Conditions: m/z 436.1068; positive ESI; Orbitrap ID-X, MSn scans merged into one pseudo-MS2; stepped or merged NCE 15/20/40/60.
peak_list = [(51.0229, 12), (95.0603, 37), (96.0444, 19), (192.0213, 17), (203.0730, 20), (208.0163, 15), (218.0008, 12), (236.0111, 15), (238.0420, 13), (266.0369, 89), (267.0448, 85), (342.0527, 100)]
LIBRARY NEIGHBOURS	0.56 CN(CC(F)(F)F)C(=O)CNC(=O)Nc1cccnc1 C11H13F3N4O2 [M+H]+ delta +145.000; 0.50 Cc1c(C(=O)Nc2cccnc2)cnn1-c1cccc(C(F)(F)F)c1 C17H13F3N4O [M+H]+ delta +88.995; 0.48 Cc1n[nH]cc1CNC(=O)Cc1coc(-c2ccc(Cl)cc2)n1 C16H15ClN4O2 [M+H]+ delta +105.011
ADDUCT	[M+H]+
CANDIDATE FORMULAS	C12H20ClF6N3O5 (-0.1 ppm), C22H10FN9O (+0.7 ppm), C19H19F2N5OS2 (-0.9 ppm), C23H18ClN3O4 (+2.2 ppm); 131 CHNOPSFCl formulas within 5 ppm
FORMULA	C23H18ClN3O4
CLASS	Quinolines and derivatives / Hydroxyquinolines
SMILES	O=C(O)COc1ccccc1C(Nc1ccccn1)c1cc(Cl)c2cccnc2c1O
NAME	Mcl1-IN-1
